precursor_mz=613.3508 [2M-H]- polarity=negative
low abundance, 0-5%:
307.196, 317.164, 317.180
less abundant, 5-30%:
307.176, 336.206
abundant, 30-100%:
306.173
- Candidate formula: C18H21N5
- Precursor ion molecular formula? C36H41N10-
- Instrument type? Bruker timsTOF Pro 2
- Energy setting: 40 eV
- Collision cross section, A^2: 245.1
